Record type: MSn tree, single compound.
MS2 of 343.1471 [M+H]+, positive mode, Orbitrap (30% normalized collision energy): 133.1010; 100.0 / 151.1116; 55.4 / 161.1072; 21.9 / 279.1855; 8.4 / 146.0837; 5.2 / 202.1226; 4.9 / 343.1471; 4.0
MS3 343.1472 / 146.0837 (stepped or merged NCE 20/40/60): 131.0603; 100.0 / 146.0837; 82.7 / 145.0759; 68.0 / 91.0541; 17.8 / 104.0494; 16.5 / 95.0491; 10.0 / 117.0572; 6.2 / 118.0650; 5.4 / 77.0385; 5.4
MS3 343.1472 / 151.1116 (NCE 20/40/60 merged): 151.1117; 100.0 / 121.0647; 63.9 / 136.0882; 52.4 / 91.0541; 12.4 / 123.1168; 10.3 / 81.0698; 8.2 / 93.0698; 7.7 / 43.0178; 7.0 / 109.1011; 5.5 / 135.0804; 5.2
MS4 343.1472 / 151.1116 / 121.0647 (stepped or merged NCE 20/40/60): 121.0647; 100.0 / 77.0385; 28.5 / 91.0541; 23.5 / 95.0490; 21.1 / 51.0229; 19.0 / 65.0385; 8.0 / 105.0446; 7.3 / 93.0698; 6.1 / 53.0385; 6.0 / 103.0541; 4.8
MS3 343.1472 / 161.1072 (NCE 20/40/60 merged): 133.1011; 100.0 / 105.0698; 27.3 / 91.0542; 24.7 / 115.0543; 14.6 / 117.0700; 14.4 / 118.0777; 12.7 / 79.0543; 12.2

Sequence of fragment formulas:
C19H23N2O2S+, minus C10H13O2S gives C9H10N2+
Q: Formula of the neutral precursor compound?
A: C19H22N2O2S
Q: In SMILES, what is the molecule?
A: Cc1cc2ncn(S(=O)(=O)c3c(C)c(C)cc(C)c3C)c2cc1C
